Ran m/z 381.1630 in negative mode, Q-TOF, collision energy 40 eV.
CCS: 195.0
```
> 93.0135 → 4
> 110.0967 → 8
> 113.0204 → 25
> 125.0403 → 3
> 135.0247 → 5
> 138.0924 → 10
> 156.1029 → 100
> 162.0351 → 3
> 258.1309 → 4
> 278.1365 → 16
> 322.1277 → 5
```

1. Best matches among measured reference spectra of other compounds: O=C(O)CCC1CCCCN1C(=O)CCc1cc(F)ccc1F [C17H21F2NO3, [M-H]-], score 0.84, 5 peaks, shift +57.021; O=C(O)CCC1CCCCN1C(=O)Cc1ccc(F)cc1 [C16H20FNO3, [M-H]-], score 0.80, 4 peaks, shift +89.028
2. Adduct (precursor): [M-H]-
3. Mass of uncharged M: 382.1704
4. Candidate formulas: C19H24F2N2O4 (-0.4 ppm), C15H29ClFN4O2P (+0.5 ppm), C17H26N4O4S (+7.3 ppm), C15H28FN2O6P (+8.8 ppm); 86 CHNOPSFCl formulas within 10 ppm
5. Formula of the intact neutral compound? C19H24F2N2O4
6. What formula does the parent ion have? C19H23F2N2O4-
7. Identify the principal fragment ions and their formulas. 278.1365 C16H18F2NO-, 156.1029 C8H14NO2-, 113.0204 C6H3F2-
8. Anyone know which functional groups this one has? carboxylic acid, amide, benzene ring, piperidine, aryl fluoride
9. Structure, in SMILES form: CC(=O)NC(CC(=O)N1CCCCC1CCC(=O)O)c1c(F)cccc1F
